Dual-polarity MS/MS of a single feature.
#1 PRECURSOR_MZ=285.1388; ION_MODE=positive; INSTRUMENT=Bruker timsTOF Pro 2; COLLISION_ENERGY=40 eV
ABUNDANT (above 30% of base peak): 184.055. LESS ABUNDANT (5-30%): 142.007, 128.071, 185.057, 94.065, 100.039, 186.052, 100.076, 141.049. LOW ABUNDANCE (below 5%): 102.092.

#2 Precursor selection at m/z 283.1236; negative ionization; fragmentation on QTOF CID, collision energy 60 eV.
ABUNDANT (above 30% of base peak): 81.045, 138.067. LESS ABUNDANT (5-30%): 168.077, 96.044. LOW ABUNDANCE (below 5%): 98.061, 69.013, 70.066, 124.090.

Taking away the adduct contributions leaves 284.1315 from 285.1388 as [M+H]+; 284.1309 from 283.1236 as [M-H]-.
1. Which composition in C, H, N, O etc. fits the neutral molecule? C12H20N4O2S
2. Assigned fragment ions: from the [M+H]+ precursor, 184.055 C7H10N3OS+, 142.007 C4H4N3OS+, 128.071 C6H10NO2+, 100.039 C4H6NO2+, 94.065 C6H8N+
3. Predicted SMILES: CC(C)Cc1nnc(NC(=O)N(C)C2CCOC2)s1
